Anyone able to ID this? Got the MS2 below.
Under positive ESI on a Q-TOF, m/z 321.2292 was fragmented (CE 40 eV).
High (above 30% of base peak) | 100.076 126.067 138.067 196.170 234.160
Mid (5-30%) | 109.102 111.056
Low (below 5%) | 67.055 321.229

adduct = [M+H]+
formula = C17H28N4O2
smiles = Cn1ccnc(NCC2(CN3CCOCC3)CCCCC2)c1=O
